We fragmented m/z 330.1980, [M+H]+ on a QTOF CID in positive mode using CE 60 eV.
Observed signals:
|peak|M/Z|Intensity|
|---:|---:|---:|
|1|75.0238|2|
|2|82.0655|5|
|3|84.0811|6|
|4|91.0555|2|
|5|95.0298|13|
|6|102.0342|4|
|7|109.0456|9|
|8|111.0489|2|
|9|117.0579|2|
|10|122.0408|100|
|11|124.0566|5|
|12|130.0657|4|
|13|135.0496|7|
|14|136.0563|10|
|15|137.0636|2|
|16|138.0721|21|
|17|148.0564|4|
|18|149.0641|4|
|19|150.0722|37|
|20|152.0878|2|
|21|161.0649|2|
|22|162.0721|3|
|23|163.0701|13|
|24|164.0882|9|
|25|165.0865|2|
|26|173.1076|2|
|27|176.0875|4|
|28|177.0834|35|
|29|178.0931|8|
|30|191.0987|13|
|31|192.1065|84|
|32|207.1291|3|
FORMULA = C19H24FN3O
SMILES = CC1CN(c2ccccc2F)CCN1Cc1noc2c1CCCC2
